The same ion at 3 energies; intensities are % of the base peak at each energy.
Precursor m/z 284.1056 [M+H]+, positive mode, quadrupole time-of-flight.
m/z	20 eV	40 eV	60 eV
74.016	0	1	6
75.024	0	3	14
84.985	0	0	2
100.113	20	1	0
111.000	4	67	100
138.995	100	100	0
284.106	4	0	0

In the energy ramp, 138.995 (C7H4ClO+) starts as the base peak and 111.000 (C6H4Cl+) ends as it.
Fragments: 138.995 C7H4ClO+; 111.000 C6H4Cl+; 100.113 C6H14N+; 75.024 C6H3+
Formula: C14H18ClNO3
Smiles: CC(C)(C)CN(CC(=O)O)C(=O)c1cccc(Cl)c1
